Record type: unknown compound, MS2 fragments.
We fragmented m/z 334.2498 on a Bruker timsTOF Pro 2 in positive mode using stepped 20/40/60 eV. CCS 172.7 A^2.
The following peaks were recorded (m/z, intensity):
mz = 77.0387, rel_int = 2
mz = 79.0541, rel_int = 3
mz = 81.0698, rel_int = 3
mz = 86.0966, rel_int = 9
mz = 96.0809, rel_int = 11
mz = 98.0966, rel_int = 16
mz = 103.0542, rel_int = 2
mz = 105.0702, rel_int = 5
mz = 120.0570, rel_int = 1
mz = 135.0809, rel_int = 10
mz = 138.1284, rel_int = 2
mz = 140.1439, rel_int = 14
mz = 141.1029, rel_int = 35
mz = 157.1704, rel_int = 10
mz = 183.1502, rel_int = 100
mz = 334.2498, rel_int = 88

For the [M+H]+ case the neutral comes to 334.2498 - 1.0073 = 333.2425 Da.
10 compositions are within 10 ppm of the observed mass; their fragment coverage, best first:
C19H31N3O2 +2.7 ppm, 100%
C12H28FN9O +7.3 ppm, 91%
C16H32FN3O3 -0.7 ppm, 90%
C16H35N3O2S -7.4 ppm, 89%
C24H31N -9.4 ppm, 30%
The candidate C19H31N3O2 wins on explained fragment intensity; error +2.7 ppm, RDBE 6.
Assigned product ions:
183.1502 C10H19N2O+, loss of C9H13NO
157.1704 C9H21N2+, loss of C10H11NO2
141.1029 C7H13N2O+, loss of C12H19NO
140.1439 C9H18N+, loss of C10H14N2O2
135.0809 C9H11O+, loss of C10H21N3O
98.0966 C6H12N+, loss of C13H20N2O2
96.0809 C6H10N+, loss of C13H22N2O2
Taken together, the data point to COc1ccc(CCNC(=O)NCC2CCCN(C(C)C)C2)cc1 (C19H31N3O2).
